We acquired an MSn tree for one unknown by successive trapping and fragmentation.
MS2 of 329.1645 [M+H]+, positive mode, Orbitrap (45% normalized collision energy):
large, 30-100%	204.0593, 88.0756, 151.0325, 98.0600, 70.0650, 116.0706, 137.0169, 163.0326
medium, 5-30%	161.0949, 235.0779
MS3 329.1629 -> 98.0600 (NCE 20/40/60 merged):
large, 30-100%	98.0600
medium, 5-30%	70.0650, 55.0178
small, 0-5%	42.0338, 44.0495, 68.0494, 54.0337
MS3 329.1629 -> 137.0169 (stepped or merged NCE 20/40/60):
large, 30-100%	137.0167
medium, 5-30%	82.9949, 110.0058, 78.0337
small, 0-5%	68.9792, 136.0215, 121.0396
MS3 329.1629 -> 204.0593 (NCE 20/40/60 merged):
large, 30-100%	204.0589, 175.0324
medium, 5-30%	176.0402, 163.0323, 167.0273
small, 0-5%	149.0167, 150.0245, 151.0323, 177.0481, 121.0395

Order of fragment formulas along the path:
C14H25N4O3S+ -(C9H17N3O2S)-> C5H8NO+
C14H25N4O3S+ -(C8H20N2O3)-> C6H5N2S+
C14H25N4O3S+ -(C4H15NO3)-> C10H10N3S+
Formula	C14H24N4O3S
Smiles	CC(C)NS(=O)(=O)c1cnccc1N1CCN(CCO)CC1
